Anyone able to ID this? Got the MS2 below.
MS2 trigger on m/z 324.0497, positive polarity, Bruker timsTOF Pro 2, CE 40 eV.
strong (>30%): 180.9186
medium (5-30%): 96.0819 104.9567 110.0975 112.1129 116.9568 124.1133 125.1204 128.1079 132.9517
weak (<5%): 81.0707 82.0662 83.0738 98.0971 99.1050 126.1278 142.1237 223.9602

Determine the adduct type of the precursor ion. [M+H]+. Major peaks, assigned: 180.9186 C4H2ClO2S2+, 125.1204 C8H15N+, 112.1129 C7H14N+, 110.0975 C7H12N+, 96.0819 C6H10N+. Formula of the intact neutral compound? C12H18ClNO3S2. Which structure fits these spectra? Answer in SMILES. O=S(=O)(c1sccc1Cl)N1CCCC(CCO)CC1.
